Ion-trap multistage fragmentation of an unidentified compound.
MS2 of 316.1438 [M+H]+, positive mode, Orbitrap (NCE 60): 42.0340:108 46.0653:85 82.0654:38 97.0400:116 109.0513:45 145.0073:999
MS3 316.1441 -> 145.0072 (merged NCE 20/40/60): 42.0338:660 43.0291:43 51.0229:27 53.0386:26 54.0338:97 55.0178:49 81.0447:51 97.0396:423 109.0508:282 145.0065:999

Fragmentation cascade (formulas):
C12H22N5O3S+ -(C8H17N3O)-> C4H5N2O2S+
1. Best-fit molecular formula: C12H21N5O3S
2. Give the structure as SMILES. CCNC(=O)NC1CCN(S(=O)(=O)c2cnn(C)c2)CC1
3. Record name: 3-ethyl-1-{1-[(1-methyl-1H-pyrazol-4-yl)sulfonyl]piperidin-4-yl}urea
